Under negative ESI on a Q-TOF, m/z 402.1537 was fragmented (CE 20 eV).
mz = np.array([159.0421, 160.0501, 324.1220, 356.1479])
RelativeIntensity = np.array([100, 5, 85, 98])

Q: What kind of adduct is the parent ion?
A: [M+HCOO]-
Q: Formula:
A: C18H22F3NO3
Q: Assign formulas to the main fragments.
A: 356.1479 C18H21F3NO3-; 324.1220 C17H17F3NO2-; 160.0501 C8H7F3-; 159.0421 C8H6F3-
Q: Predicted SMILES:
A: COC(=O)C1(CNC(=O)Cc2ccc(C(F)(F)F)cc2)CCCCC1
